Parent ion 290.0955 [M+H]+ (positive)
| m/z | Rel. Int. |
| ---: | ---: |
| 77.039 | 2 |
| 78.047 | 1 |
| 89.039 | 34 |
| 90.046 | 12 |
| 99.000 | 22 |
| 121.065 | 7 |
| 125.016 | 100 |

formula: C16H16ClNO2
fragments: 125.016 C7H6Cl+, 90.046 C7H6+, 89.039 C7H5+
diagnostic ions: 125.016 = chlorobenzyl; 121.065 = methoxybenzyl; 77.039 = phenyl
smiles: COc1ccc(CC(=O)NCc2cccc(Cl)c2)cc1
name: N-[(3-chlorophenyl)methyl]-2-(4-methoxyphenyl)acetamide
instrument: Bruker timsTOF Pro 2
collision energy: 60 eV
